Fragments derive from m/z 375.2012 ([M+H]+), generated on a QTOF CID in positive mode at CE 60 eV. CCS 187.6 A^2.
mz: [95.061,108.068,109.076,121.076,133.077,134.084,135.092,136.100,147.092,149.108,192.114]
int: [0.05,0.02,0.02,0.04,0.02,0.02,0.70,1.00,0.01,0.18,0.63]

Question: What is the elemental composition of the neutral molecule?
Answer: C17H25F3N4O2
Question: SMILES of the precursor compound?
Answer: COC1(C(F)(F)F)CCN(C(=O)NCC2CCCn3cc(C)nc32)CC1
